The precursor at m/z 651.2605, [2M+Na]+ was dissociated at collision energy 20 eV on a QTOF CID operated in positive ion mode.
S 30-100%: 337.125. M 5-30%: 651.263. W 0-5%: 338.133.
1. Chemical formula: C14H17F3N4O
2. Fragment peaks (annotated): 337.125 C14H17F3N4NaO+
